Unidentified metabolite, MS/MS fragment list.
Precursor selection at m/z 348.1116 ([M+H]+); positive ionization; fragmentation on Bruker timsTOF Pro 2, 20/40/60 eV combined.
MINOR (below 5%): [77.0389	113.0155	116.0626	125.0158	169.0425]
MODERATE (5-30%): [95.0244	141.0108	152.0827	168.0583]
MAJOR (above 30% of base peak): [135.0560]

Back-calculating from [M+H]+, 348.1116 - 1.0073 yields a neutral mass of 347.1043 Da.
At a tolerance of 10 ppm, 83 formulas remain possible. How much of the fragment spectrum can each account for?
C12H15F2N5O5 +0.6 ppm, 100%
C17H18ClN3O3 +1.9 ppm, 100%
C16H18N3O4P +2.4 ppm, 100%
C17H18ClN3O3 and C12H15F2N5O5 tie on the fragments. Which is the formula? C17H18ClN3O3 (+1.9 ppm, RDBE 10).
Fragment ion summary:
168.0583 C9H11ClN+, loss of C8H8N2O3
152.0827 C7H10N3O+, loss of C10H9ClO2
141.0108 C7H6ClO+, loss of C10H13N3O2
135.0560 C7H7N2O+, loss of C10H12ClNO2
95.0244 C4H3N2O+, loss of C13H16ClNO2
Assign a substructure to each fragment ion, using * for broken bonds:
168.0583 *NC(*)(CC)c1ccc(Cl)cc1
152.0827 *NC(=O)c1cnn(C2CC2)c1
135.0560 *C(=O)c1cnn(C2CC2)c1
95.0244 *C(=O)c1cnn(*)c1
Everything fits O=C(O)C(CC)(NC(=O)c1cnn(C2CC2)c1)c1ccc(Cl)cc1, a C17H18ClN3O3 molecule.
